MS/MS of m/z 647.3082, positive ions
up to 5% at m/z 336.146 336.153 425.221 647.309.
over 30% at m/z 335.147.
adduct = [2M+Na]+
neutral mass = 312.1586
formula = C17H20N4O2
fragments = 335.147 C17H20N4NaO2+
rdbe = 10
instrument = Bruker timsTOF Pro 2
collision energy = 20 eV
ccs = 257.8
